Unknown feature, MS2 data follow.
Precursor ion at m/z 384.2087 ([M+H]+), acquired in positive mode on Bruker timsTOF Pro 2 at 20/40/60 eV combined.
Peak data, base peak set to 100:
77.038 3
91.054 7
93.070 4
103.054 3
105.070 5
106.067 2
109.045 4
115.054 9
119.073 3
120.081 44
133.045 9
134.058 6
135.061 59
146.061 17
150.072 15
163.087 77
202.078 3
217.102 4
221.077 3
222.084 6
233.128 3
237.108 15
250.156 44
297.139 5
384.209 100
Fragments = 250.156 C13H20N3O2+, 150.072 C9H9FN+, 146.061 C9H8NO+, 135.061 C9H8F+, 133.045 C9H6F+, 120.081 C8H10N+, 115.054 C9H7+, 91.054 C7H7+
Formula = C22H26FN3O2
Groups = tertiary amine; urea; benzene ring; morpholine; aryl fluoride
Smiles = O=C(NCc1cccc(CN2CCOCC2)c1)NC1CCc2c(F)cccc21
